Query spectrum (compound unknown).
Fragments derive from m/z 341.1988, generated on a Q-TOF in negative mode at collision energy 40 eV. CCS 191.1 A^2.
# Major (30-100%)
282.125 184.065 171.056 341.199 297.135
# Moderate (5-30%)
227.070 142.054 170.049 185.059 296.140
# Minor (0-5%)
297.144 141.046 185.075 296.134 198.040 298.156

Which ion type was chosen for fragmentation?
[M-H]-
Computed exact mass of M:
342.2056
What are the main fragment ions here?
297.135 C16H17N4O2-, 282.125 C16H16N3O2-, 171.056 C10H7N2O-
Composition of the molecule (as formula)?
C19H26N4O2
RDBE:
9
Please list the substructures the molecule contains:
amide; tertiary amine; pyridine
Any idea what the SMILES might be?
CCC(CC)(CNC(=O)c1ccc(-c2ccncc2)[nH]c1=O)N(C)C
